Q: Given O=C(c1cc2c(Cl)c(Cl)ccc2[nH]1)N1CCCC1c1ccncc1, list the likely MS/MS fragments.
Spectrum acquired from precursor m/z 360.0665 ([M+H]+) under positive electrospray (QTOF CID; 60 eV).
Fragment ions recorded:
mass = 70.0651, 80.0495, 93.0572, 94.0649, 120.0807, 121.0765, 147.0555, 147.0920, 156.9614, 183.9722, 211.9672
relative abundance = 34, 100, 5, 5, 6, 19, 5, 13, 31, 26, 19
Ion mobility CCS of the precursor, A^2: 192.9
